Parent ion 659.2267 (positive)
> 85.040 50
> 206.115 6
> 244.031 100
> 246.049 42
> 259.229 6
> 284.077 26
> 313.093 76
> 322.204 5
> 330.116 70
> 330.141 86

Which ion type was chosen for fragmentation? [2M+H]+. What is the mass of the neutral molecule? 329.1100. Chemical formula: C13H14F3N5O2. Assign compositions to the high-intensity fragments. 246.049 C9H7F3N3O2+; 85.040 C3H5N2O+. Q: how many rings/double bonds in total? 8. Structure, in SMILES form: NC1CCN(C(=O)c2cc(Cn3ccc(C(F)(F)F)n3)on2)C1. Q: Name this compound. 1-(5-{[3-(trifluoromethyl)-1H-pyrazol-1-yl]methyl}-1,2-oxazole-3-carbonyl)pyrrolidin-3-amine. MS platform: Bruker timsTOF Pro 2. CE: 60 eV. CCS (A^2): 231.6.
